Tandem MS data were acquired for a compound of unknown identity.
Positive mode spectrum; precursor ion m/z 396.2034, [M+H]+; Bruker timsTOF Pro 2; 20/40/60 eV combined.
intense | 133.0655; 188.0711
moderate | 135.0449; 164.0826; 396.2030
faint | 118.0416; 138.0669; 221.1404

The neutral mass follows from [M+H]+ as 396.2034 - 1.0073 = 395.1961 Da.
Accurate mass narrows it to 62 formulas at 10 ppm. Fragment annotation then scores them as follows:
C21H25N5O3 +1.0 ppm, 100%
C18H26FN5O4 -1.9 ppm, 100%
C21H33NO2S2 +2.2 ppm, 100%
C20H29NO7 +4.4 ppm, 100%
Fragments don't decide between C21H25N5O3 and C20H29NO7 here. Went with C21H25N5O3 (+1.0 ppm, RDBE 12).
My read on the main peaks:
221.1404 C11H17N4O+, loss of C10H9NO2
188.0711 C11H10NO2+, loss of C10H16N4O
164.0826 C8H10N3O+, loss of C13H16N2O2
138.0669 C6H8N3O+, loss of C15H18N2O2
118.0416 C6H4N3+, loss of C15H22N2O3
Candidate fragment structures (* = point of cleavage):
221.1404 *CN1CCN(c2nccc(OCC)n2)CC1
188.0711 *Cc1ncc(-c2ccc(OC)cc2)o1
138.0669 *N(*)c1nccc(OCC)n1
Formula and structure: C21H25N5O3; CCOc1ccnc(N2CCN(Cc3ncc(-c4ccc(OC)cc4)o3)CC2)n1
